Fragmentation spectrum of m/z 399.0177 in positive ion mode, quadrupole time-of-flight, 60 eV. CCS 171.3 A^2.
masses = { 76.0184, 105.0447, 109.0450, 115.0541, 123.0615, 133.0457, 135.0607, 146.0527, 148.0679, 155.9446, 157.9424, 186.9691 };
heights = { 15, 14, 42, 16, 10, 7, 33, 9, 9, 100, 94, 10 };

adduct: [M+H]+
formula: C16H16BrFN2O2S
smiles: CC1(c2ccc(F)cc2)CCN(S(=O)(=O)c2ncccc2Br)C1
